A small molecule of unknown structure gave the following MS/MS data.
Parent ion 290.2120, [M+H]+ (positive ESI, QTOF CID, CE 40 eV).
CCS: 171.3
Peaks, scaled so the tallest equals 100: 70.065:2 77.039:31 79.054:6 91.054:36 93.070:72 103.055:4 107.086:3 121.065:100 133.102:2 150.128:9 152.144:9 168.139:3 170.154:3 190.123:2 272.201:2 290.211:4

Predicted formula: C18H27NO2
Proposed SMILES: OCc1ccc(CN2CCCC2C2CCCCC2O)cc1
Name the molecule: 2-(1-{[4-(hydroxymethyl)phenyl]methyl}pyrrolidin-2-yl)cyclohexan-1-ol
